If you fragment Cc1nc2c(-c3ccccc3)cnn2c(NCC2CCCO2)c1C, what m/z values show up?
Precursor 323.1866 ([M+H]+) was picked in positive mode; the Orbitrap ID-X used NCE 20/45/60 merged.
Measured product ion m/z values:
[43.0178, 16.0], [57.0698, 7.4], [67.0540, 13.2], [85.0646, 18.5], [97.0759, 2.6], [143.0603, 6.6], [181.0761, 5.1], [212.1183, 12.4], [222.1026, 3.7], [239.1291, 64.6], [323.1863, 100.0]
